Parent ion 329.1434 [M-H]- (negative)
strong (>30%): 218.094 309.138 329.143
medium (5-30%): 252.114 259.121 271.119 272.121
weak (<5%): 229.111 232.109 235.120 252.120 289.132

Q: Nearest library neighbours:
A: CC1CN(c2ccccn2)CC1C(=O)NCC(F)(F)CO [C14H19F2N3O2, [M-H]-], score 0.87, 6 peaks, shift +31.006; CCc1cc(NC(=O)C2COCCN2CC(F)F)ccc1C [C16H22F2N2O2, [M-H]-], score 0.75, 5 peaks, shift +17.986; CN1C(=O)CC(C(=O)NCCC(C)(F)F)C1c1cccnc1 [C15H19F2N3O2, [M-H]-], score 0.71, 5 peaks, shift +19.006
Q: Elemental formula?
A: C14H20F2N4O3
Q: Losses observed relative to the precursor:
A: FH (hydrogen fluoride) to 309.138
Q: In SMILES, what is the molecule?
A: CN1C(=O)CCC(C(=O)NCC(F)(F)CO)C1c1nccn1C
Q: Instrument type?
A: Bruker timsTOF Pro 2
Q: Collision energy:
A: 20 eV
Q: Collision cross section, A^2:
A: 171.8
